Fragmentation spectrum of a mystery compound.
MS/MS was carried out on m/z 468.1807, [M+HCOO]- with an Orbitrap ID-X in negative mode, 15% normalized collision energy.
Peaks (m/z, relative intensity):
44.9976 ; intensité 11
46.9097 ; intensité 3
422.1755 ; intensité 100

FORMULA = C23H26ClN5O
NAME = 1-(2-CHLOROBENZOYL)-N-CYCLOPENTYL-1'H-SPIRO[PIPERIDINE-4,2'-PYRIDO[2,3-B]PYRAZIN]-3'-AMINE
SMILES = O=C(c1ccccc1Cl)N1CCC2(CC1)Nc1cccnc1N=C2NC1CCCC1
